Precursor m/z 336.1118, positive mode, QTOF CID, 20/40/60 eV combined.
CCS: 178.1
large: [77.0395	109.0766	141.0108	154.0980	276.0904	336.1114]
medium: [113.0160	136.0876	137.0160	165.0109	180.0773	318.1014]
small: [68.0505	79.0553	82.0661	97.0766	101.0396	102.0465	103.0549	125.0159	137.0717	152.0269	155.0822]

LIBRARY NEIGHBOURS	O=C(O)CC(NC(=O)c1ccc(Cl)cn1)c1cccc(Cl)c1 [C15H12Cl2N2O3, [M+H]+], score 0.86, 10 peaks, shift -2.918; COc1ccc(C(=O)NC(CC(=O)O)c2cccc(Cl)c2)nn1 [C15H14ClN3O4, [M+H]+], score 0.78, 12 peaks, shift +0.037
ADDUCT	[M+H]+
FORMULA	C16H18ClN3O3
PRECURSOR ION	C16H19ClN3O3+
RDBE	9
SMILES	OC(=O)CC(NC(=O)Cn1nc(C)cc1C)c1ccccc1Cl
